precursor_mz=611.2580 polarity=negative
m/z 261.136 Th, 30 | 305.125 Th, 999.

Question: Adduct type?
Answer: [2M-H]-
Question: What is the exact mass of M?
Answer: 306.1328
Question: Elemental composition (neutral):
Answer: C14H18N4O4
Question: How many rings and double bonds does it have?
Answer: 8
Question: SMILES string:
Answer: O=C(O)c1cc(NC(=O)C2CC(=O)N(C3CCCC3)C2)[nH]n1
Question: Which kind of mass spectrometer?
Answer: Bruker timsTOF Pro 2
Question: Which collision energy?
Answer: 20 eV
Question: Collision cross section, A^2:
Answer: 274.2
